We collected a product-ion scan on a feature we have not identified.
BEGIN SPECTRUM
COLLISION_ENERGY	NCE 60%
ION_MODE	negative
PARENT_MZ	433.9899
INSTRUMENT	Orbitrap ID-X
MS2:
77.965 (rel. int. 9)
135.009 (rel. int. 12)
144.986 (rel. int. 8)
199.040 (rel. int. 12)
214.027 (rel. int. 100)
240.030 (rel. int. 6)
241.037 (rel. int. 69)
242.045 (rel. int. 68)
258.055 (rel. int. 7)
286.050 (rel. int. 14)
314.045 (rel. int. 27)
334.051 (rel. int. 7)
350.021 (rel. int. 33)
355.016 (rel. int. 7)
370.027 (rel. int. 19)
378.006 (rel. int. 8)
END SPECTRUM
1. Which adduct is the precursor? [M-H]-
2. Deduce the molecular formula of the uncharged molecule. C19H11ClFNO6S
3. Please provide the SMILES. O=c1c2c(O)cccc2oc2cc(NS(=O)(=O)c3cccc(Cl)c3F)cc(O)c12
4. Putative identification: PGAM1-IN-1
